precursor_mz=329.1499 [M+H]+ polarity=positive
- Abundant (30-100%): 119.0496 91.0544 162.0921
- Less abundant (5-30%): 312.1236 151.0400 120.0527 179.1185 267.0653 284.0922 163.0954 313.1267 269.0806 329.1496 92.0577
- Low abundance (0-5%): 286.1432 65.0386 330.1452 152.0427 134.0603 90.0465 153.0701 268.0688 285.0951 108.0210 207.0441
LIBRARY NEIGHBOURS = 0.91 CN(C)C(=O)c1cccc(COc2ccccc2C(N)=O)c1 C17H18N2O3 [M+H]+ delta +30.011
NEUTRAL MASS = 328.1423
FORMULA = C18H20N2O4
NEUTRAL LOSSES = H3N (ammonia) to 312.1236
DIAGNOSTIC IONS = 91.0544 = benzyl/tropylium
SMILES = O=C(c1cccc(COc2c(OC)cccc2C(N)=O)c1)N(C)C
INSTRUMENT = Bruker timsTOF Pro 2
COLLISION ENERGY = 20/40/60 eV combined
CCS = 169.3
